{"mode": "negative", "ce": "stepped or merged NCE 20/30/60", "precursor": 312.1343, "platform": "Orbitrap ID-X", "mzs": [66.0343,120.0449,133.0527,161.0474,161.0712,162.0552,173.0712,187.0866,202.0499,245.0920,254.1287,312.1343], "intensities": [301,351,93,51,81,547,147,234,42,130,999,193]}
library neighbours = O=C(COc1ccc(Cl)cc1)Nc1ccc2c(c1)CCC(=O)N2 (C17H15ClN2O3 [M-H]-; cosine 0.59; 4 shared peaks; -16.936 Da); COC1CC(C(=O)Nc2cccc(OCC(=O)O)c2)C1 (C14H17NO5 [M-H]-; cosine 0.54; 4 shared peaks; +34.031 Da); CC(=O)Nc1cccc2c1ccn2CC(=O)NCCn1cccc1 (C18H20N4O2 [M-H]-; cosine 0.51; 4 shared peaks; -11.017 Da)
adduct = [M-H]-
formula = C17H19N3O3
fragments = 254.1287 C15H16N3O-; 187.0866 C11H11N2O-; 162.0552 C9H8NO2-; 120.0449 C7H6NO-; 66.0343 C4H4N-
smiles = O=C(COc1ccc2c(c1)NC(=O)CC2)NCCn1cccc1
